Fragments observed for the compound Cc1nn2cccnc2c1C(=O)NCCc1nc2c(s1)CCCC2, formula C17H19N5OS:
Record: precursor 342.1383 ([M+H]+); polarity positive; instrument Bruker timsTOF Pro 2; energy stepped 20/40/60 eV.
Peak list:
160.0518|1.00 166.0696|0.64 342.1385|0.53 105.0456|0.12 132.0567|0.08 138.0382|0.06 209.0754|0.04 177.0783|0.03
